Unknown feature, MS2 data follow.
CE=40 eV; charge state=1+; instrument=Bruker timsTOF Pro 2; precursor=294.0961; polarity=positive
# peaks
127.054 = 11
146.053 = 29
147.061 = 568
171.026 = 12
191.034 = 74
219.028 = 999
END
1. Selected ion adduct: [M+H]+
2. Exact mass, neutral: 293.0886
3. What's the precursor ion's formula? C15H17FNO2S+
4. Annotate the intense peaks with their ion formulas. 219.028 C12H8FOS+, 191.034 C11H8FS+
5. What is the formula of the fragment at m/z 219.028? C12H8FOS+
6. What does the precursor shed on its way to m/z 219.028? C3H9NO
7. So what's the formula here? C15H16FNO2S
8. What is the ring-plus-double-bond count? 8
9. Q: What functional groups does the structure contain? amide, alcohol, benzene ring, thiophene, aryl fluoride
10. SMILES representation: Cc1cc(C(=O)N(C)CCO)sc1-c1ccc(F)cc1
11. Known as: 5-(4-fluorophenyl)-N-(2-hydroxyethyl)-N,4-dimethylthiophene-2-carboxamide
